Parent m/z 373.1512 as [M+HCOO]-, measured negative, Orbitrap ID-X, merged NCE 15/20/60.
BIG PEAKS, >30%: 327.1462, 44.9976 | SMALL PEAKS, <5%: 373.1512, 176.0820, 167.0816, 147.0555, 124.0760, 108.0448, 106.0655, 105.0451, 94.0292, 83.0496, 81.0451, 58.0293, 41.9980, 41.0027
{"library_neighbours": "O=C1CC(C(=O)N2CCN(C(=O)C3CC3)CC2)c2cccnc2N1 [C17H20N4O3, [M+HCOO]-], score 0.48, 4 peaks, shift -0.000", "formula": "C17H20N4O3", "groups": "amide, furan, pyrazole", "smiles": "Cc1noc(C)c1CCC(=O)NCc1ccc(-c2ccnn2C)o1"}
